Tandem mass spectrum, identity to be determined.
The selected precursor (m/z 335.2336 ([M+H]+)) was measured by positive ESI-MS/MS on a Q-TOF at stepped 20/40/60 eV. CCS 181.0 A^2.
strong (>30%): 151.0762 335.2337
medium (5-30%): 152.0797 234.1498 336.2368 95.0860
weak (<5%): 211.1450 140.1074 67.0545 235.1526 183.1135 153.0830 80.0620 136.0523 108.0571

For [M+H]+ the neutral molecule weighs 335.2336 - 1.0073 = 334.2263.
Considering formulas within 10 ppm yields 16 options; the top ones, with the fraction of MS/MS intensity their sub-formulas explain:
C12H30N8OS 0.0 ppm, 85%
C19H30N2O3 +2.0 ppm, 85%
C14H31ClN6O +4.6 ppm, 84%
Parsimony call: C19H30N2O3 (+2.0 ppm, RDBE 6) beats C12H30N8OS, which covers the fragments equally but needs more heteroatom kinds.
Which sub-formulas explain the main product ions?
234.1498 C14H20NO2+, loss of C5H11NO
211.1450 C11H19N2O2+, loss of C8H12O
151.0762 C9H11O2+, loss of C10H20N2O
95.0860 C7H11+, loss of C12H20N2O3
Putative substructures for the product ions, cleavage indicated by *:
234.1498 *C1CCN(C(=O)c2cc(CC)c(CC)o2)CC1
211.1450 *C(=O)N1CCC(N2CCOC(C)C2)CC1
151.0762 *C(=O)c1cc(CC)c(CC)o1
Final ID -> CCc1cc(C(=O)N2CCC(N3CCOC(C)C3)CC2)oc1CC | C19H30N2O3
The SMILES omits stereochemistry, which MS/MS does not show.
